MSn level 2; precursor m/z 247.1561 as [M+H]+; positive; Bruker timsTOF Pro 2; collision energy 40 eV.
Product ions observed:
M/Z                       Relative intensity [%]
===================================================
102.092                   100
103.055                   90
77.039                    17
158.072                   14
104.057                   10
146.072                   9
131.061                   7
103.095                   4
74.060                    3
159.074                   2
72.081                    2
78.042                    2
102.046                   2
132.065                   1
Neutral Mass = 246.1481
Precursor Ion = C13H19N4O+
Fragments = 158.072 C9H8N3+; 146.072 C8H8N3+; 102.092 C5H12NO+; 77.039 C6H5+
Diagnostic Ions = 77.039 = phenyl
Formula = C13H18N4O
Rdbe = 7
Groups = alcohol, tertiary amine, benzene ring
Smiles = CCN(CCO)Cc1ncn(-c2ccccc2)n1
